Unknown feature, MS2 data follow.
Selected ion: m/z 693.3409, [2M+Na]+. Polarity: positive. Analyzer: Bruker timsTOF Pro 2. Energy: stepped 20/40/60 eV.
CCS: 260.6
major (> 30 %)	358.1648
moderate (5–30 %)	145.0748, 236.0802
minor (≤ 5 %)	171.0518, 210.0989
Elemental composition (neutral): C19H21N5O
Report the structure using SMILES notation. O=C(NCCc1ccccn1)NCCc1ccn(-c2ccccc2)n1
